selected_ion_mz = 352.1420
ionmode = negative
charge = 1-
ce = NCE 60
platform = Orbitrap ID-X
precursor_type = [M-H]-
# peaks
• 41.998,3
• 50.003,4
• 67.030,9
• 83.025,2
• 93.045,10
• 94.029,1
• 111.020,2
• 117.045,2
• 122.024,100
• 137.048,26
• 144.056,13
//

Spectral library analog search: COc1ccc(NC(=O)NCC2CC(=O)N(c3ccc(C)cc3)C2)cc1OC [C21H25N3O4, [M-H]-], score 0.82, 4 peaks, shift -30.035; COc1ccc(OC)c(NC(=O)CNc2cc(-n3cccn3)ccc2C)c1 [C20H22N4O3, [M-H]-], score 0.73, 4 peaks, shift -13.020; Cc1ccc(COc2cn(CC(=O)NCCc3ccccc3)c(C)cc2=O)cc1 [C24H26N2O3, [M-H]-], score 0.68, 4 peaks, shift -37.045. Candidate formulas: C18H19N5O3 (+1.4 ppm), C16H24N3O4P (-3.3 ppm), C17H24ClN3O3 (-3.8 ppm), C14H27NO7S (-4.4 ppm); 24 CHNOPSFCl formulas within 5 ppm. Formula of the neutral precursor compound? C18H19N5O3. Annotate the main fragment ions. 144.056 C8H6N3-; 67.030 C3H3N2-; 50.003 C3N-. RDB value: 12. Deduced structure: COc1ccc(OC)c(NC(=O)NCc2cccnc2-n2ccnc2)c1.
